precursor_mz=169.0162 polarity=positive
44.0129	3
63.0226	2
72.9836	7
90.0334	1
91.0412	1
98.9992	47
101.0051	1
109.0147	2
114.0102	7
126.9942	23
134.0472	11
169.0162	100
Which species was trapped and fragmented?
[M+H]+
How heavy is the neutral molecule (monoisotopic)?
168.0090
Composition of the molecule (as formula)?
C7H5ClN2O
Which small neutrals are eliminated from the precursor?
Cl (a chlorine radical) to 134.0472
Ring/double-bond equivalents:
6
Assigned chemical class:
Organoheterocyclic compounds / Benzoxazoles
Which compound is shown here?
Zoxazolamine
SMILES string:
Nc1nc2cc(Cl)ccc2o1
Which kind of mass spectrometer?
Orbitrap ID-X
Collision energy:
NCE 20/45/60 merged
